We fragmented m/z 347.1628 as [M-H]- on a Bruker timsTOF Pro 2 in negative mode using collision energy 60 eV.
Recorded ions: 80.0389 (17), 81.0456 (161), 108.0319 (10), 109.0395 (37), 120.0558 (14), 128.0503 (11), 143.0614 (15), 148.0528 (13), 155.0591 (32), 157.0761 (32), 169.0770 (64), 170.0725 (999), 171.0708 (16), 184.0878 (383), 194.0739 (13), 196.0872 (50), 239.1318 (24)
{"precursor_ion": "C19H19N6O-", "formula": "C19H20N6O", "name": "4-[4-(5-methyl-1H-pyrazole-4-carbonyl)piperazin-1-yl]-2-phenylpyrimidine", "smiles": "Cc1[nH]ncc1C(=O)N1CCN(c2ccnc(-c3ccccc3)n2)CC1"}
